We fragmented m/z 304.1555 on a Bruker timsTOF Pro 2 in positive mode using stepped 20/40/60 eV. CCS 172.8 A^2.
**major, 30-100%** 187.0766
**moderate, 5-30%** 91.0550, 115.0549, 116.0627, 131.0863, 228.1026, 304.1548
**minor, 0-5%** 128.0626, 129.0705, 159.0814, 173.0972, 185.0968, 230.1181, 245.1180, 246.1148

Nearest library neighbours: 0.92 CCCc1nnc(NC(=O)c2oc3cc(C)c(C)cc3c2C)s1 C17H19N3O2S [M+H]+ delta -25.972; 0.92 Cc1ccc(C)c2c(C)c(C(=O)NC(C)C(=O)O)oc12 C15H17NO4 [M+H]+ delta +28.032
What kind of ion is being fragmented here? [M+H]+
What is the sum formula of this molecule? C17H21NO4
Candidate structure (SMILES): Cc1ccc(C)c2c(C)c(C(=O)NCC3OCCCO3)oc12
